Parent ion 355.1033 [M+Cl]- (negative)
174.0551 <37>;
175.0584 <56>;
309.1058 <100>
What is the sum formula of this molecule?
C17H18F2N2O2
What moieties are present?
methoxy; urea; benzene ring; aryl fluoride
Proposed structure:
c1ccc(F)cc1C(CNC(=O)NCc1ccc(F)cc1)OC
Which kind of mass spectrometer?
Orbitrap ID-X
Which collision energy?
NCE 15%
